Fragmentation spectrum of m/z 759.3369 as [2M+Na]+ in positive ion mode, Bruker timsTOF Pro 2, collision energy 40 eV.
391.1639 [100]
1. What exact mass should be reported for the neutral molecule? 368.1736
2. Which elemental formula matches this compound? C21H24N2O4
